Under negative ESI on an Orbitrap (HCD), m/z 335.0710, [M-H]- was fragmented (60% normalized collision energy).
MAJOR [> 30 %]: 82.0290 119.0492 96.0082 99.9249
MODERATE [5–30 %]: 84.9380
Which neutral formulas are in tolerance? C21H14F2S (-0.5 ppm), C15H16N2O5S (+0.8 ppm), C16H18ClN2O2P (-3.5 ppm); 56 CHNOPSFCl formulas within 5 ppm
Deduce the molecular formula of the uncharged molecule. C15H16N2O5S
Precursor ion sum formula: C15H15N2O5S-
Structural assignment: CC(=O)c1cccc(S(=O)(=O)N2CC(N3C(=O)CCC3=O)C2)c1
